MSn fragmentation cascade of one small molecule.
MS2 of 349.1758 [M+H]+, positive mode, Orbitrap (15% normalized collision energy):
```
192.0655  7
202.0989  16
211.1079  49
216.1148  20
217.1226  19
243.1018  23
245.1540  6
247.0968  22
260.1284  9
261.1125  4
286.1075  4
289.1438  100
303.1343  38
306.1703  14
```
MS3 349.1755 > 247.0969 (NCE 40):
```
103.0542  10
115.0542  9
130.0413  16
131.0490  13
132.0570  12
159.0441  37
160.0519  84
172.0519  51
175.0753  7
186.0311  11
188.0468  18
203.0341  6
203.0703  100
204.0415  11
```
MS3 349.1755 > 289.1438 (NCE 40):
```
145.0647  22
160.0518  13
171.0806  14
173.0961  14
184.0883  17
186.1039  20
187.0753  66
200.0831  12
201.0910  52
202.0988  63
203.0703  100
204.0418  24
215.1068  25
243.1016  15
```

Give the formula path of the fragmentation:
C18H25N2O5+ -(C4H10N2O)-> C14H15O4+
C18H25N2O5+ -(CH4N2O)-> C17H21O4+
Question: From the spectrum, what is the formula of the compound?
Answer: C18H24N2O5
Question: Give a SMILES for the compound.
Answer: COc1c(OC)cccc1C1NC(=O)NC(CCC)=C1C(=O)OCC
